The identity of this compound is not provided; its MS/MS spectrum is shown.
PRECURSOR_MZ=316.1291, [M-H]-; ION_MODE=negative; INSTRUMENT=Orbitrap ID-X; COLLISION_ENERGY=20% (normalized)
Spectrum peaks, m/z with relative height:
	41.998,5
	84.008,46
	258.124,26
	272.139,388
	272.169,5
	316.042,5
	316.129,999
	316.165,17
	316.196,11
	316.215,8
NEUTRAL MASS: 317.1376
PRECURSOR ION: C16H18N3O4-
FRAGMENTS: 272.139 C15H18N3O2-
FORMULA: C16H19N3O4
RDBE: 9
SMILES: O=C(O)CN1C(=O)NC2(CCN(Cc3ccccc3)CC2)C1=O
